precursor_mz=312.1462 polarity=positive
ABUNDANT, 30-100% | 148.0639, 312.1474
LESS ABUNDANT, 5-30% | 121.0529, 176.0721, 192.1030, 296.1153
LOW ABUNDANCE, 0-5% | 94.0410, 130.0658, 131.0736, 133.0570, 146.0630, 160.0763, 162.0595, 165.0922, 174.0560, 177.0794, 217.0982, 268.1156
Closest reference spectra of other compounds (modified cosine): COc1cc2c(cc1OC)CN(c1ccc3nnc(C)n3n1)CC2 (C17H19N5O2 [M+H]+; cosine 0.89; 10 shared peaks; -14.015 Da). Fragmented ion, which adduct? [M+H]+. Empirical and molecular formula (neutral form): C16H17N5O2. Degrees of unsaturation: 11. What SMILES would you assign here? COc1cc2c(cc1OC)CN(c1ccc3nncn3n1)CC2. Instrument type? Bruker timsTOF Pro 2. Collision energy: stepped 20/40/60 eV. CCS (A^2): 179.6.
